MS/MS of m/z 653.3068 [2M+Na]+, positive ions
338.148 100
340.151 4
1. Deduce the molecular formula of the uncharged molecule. C17H21N3O3
2. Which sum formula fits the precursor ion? C34H42N6NaO6+
3. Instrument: Bruker timsTOF Pro 2
4. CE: 60 eV
5. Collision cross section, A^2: 242.3
